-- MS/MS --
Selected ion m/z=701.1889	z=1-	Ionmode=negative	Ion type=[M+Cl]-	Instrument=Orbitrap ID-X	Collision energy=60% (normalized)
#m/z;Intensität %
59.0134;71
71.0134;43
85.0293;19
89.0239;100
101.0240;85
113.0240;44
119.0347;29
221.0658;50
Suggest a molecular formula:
C24H42O21
Precursor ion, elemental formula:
C24H42ClO21-
To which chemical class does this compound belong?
Organic oxygen compounds > Organooxygen compounds > Carbohydrates and carbohydrate conjugates
Molecular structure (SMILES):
OCC1OC(OCC2OC(OCC3OC(OCC4OC(O)C(O)C(O)C4O)C(O)C(O)C3O)C(O)C(O)C2O)C(O)C(O)C1O
Compound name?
Isomaltotetraose
Source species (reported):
Lentinula edodes
